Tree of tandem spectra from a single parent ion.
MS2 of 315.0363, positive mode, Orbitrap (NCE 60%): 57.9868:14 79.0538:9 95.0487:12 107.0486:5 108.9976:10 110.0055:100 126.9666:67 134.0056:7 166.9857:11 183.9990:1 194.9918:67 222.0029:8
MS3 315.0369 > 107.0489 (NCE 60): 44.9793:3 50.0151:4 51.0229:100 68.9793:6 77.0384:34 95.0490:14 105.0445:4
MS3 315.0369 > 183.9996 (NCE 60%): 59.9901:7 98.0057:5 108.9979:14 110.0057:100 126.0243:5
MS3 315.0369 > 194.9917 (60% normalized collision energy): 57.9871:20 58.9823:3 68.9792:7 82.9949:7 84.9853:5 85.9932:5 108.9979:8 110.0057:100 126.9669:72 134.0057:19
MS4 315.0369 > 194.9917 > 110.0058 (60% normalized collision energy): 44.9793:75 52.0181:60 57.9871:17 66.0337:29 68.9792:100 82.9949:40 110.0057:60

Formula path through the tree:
C14H11N4OS2+ -(C7H4N4S2)-> C7H7O+
- State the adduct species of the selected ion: [M+H]+
- What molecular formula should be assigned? C14H10N4OS2
- Compound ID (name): 6-(phenoxymethyl)-3-(thiophen-2-yl)[1,2,4]triazolo[3,4-b][1,3,4]thiadiazole
- Structure, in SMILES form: c1ccc(OCc2nn3c(-c4cccs4)nnc3s2)cc1
